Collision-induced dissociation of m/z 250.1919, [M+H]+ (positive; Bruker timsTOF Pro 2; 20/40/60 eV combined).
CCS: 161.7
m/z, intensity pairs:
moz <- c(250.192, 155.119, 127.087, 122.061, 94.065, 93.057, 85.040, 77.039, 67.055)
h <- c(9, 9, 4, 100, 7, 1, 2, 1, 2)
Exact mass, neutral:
249.1841
Formula, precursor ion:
C14H24N3O+
Which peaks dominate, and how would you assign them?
155.119 C8H15N2O+, 127.087 C6H11N2O+, 122.061 C7H8NO+, 94.065 C6H8N+
State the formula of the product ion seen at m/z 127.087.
C6H11N2O+
Neutral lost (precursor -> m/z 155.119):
C6H9N
What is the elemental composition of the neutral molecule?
C14H23N3O
Rings/DBs:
5
Structural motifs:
amide; secondary amine; pyrrolidine
2D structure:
CCCN(C(=O)c1ccc(C)n1C)C1CCNC1
